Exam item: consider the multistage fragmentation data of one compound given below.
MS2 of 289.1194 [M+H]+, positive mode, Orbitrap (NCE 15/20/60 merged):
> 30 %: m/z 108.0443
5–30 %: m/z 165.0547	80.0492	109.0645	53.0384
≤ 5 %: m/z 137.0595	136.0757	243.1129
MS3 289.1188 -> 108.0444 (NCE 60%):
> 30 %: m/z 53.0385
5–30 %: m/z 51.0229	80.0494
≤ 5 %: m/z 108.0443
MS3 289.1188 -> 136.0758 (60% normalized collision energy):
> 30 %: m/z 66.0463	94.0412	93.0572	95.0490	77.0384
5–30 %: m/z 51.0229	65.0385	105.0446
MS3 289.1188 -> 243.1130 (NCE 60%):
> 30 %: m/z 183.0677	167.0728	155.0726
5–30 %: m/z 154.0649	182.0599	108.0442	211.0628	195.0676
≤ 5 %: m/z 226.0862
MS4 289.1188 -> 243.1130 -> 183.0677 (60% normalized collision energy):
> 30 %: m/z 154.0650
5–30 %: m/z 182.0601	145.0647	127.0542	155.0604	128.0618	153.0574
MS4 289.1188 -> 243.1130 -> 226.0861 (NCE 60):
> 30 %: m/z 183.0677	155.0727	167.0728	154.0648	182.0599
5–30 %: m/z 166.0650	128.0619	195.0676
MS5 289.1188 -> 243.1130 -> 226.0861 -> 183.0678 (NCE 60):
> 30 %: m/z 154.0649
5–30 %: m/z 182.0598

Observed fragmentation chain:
C15H17N2O4+ -(C9H11NO3)-> C6H6NO+
C15H17N2O4+ -(C7H7NO3)-> C8H10NO+
C15H17N2O4+ -(CH2O2)-> C14H15N2O2+ -(H3N)-> C14H12NO2+ -(C2H3O)-> C12H9NO+
1. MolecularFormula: C15H16N2O4
2. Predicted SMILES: COc1ccc(C(NC(=O)c2c[nH]cc2C)C(=O)O)cc1
